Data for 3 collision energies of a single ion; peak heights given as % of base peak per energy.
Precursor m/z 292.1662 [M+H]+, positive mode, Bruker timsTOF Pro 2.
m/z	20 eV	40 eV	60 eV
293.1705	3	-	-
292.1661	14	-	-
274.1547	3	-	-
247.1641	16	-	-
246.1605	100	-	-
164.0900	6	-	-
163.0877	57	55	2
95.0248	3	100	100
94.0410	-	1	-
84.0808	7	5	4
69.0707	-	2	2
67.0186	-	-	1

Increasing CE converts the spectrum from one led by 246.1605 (C14H20N3O+) to one led by 95.0248 (C4H3N2O+).
Fragments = 246.1605 C14H20N3O+; 163.0877 C9H11N2O+; 95.0248 C4H3N2O+
Formula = C15H21N3O3
Smiles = O=C(NC1(C(=O)O)CCCC1)c1ccn(C2CCCC2)n1
Name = 1-(1-cyclopentyl-1H-pyrazole-3-amido)cyclopentane-1-carboxylic acid
